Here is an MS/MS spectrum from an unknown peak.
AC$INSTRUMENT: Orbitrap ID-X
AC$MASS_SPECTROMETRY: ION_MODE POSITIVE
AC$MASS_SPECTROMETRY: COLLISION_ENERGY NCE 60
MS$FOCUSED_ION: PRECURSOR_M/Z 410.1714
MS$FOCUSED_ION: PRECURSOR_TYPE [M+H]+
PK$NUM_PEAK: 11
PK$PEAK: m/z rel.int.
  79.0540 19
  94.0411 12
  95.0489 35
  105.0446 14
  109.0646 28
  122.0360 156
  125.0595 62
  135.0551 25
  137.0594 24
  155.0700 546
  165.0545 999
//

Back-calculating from [M+H]+, 410.1714 - 1.0073 yields a neutral mass of 409.1641 Da.
For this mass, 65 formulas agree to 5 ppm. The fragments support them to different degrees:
C15H23N9O3S -0.8 ppm, 100%
C22H23N3O5 +0.9 ppm, 100%
C12H21F2N9O5 +1.8 ppm, 100%
C19H24FN3O6 -1.9 ppm, 100%
C14H27N5O7S +2.5 ppm, 100%
Candidate C22H23N3O5 preferred (+0.9 ppm, RDBE 13); candidates such as C15H23N9O3S achieve the same coverage only with more heteroatom kinds.
Subformula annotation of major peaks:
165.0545 C9H9O3+, loss of C13H15N3O2
125.0595 C7H9O2+, loss of C15H15N3O3
122.0360 C7H6O2+, loss of C15H18N3O3
95.0489 C6H7O+, loss of C16H17N3O4
Explained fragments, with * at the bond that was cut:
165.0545 *C(=O)c1c(OC)cccc1OC
95.0489 *Oc1ccc(*)cc1
The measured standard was 5-[1-(2,6-DIMETHOXYBENZOYL)PYRROLIDIN-2-YL]-3-(4-METHOXYPHENYL)-1,2,4-OXADIAZOLE (C22H23N3O5), SMILES COc1ccc(-c2noc(C3CCCN3C(=O)c3c(OC)cccc3OC)n2)cc1.
